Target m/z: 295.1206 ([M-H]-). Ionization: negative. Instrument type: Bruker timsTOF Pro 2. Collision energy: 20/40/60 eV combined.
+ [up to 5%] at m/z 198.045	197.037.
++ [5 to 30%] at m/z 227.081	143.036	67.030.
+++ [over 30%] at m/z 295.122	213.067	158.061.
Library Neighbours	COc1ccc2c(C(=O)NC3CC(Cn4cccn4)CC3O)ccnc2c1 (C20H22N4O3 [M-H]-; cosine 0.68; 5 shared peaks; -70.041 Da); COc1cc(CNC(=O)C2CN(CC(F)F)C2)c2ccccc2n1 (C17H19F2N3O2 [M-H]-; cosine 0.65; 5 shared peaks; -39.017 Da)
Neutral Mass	296.1273
Candidate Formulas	C16H16N4O2 (+1.9 ppm), C13H20ClF3N2 (+3.9 ppm), C10H21ClN4O4 (+9.3 ppm); 29 CHNOPSFCl formulas within 10 ppm
Formula	C16H16N4O2
Fragments	227.081 C13H11N2O2-, 213.067 C12H9N2O2-, 158.061 C10H8NO-, 67.030 C3H3N2-
Rdbe	11
Smiles	COc1cc(CNC(=O)Cn2cccn2)c2ccccc2n1
